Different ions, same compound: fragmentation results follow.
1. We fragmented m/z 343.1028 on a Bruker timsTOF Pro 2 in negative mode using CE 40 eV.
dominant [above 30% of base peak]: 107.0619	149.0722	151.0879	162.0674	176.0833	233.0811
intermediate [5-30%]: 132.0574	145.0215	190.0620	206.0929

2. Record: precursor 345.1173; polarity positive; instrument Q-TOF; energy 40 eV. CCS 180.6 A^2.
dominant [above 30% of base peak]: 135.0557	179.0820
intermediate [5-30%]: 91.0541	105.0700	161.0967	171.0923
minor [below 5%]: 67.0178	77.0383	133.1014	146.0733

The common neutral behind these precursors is 344.1101 from 343.1028 as [M-H]-; 344.1100 from 345.1173 as [M+H]+.
- what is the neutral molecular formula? C14H15F3N4O3
- What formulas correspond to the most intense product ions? from the [M+H]+ precursor, 179.0820 C9H11N2O2+, 135.0557 C7H7N2O+, 67.0178 C4H3O+
- Report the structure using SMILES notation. C(NC(=O)c1n[nH]c2c1CC(C)OC2C)c1cc(C(F)(F)F)no1
